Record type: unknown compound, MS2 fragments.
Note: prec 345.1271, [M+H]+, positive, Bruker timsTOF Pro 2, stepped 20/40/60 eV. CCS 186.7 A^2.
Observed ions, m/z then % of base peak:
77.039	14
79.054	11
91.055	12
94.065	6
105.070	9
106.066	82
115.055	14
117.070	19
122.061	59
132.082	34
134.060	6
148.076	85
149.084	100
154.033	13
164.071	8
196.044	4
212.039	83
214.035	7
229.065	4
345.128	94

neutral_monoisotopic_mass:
344.1195
Looking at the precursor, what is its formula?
C18H21N2O3S+
Fragment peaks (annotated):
212.039 C9H10NO3S+, 149.084 C9H11NO+, 148.076 C9H10NO+
Formula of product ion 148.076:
C9H10NO+
Which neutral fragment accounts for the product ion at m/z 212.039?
C9H11N
Substructure-indicative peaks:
91.055 = benzyl/tropylium, 77.039 = phenyl
Chemical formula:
C18H20N2O3S
Hydrogen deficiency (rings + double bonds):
10
Can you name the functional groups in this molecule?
amide; sulfonamide; benzene ring
In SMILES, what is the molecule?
O=S(=O)(NC1CC1c1ccccc1)c1ccc(N(C)C(C)=O)cc1
